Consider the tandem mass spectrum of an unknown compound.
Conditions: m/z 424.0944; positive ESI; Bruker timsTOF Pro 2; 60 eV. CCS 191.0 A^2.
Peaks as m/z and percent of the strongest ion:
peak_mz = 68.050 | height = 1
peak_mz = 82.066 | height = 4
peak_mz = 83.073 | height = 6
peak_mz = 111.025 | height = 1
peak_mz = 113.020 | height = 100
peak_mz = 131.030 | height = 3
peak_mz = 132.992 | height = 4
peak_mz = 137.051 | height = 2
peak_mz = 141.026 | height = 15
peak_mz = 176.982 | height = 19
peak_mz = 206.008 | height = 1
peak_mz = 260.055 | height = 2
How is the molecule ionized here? [M+H]+. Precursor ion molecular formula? C19H17F3N3O3S+. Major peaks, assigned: 176.982 C6H3F2O2S+, 113.020 C6H3F2+, 83.073 C5H9N+. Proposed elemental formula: C19H16F3N3O3S. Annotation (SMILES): O=S(=O)(c1cc(F)cc(F)c1)N1CCCC(c2nc(-c3ccc(F)cc3)no2)C1.
